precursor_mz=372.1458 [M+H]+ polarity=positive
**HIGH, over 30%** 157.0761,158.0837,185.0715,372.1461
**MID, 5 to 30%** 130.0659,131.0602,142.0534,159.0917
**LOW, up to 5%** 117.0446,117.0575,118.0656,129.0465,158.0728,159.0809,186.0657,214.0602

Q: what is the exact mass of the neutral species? 371.1382. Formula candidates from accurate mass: C21H17N5O2 (+0.8 ppm), C11H26N5O5PS (-1.9 ppm), C15H28Cl2FN3S (+5.4 ppm), C13H24ClF2N5OS (+7.3 ppm), C19H27Cl2NO2 (-9.1 ppm); 78 CHNOPSFCl formulas within 10 ppm. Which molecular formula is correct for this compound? C21H17N5O2. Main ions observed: 185.0715 C11H9N2O+, 159.0917 C10H11N2+, 158.0837 C10H10N2+, 157.0761 C10H9N2+, 142.0534 C9H6N2+. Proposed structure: c1cncc(Oc2ccc(NC(=O)c3ccc4nc(C)c(C)nc4c3)cc2)n1. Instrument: Bruker timsTOF Pro 2. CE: 20/40/60 eV combined. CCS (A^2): 193.4.
